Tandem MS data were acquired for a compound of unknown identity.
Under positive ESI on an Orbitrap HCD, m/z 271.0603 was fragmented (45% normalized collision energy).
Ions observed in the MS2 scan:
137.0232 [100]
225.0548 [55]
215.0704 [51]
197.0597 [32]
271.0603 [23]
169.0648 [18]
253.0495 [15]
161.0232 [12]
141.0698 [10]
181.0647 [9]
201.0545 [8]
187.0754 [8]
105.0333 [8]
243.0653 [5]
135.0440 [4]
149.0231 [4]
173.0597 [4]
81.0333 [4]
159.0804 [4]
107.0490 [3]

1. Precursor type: [M+H]+
2. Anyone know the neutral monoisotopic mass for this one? 270.0528
3. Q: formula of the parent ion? C15H11O5+
4. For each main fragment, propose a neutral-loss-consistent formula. 253.0495 C15H9O4+; 225.0548 C14H9O3+; 215.0704 C13H11O3+; 197.0597 C13H9O2+; 137.0232 C7H5O3+
5. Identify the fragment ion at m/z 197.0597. C13H9O2+
6. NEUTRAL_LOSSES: H2O (water) to 253.0495
7. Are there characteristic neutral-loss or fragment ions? 105.0333 = benzoyl
8. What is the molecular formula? C15H10O5
9. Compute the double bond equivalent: 11
10. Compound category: Phenylpropanoids and polyketides > Aurone flavonoids
11. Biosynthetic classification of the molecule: Shikimates and Phenylpropanoids > Flavonoids > Aurones
12. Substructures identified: ketone, phenol, benzene ring
13. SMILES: O=C1C(=Cc2ccc(O)c(O)c2)Oc2cc(O)ccc21
14. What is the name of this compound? Sulfuretin
